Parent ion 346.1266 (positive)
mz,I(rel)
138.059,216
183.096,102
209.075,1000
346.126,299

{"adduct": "[M+H]+", "neutral_mass": "345.1181", "formula": "C14H23N3O3S2", "groups": "sulfone; urea; thiazole", "smiles": "CCS(=O)(=O)CCNC(=O)Nc1ncc(C2CCCCC2)s1", "instrument": "Bruker timsTOF Pro 2", "collision_energy": "20 eV", "ccs": "183.5"}
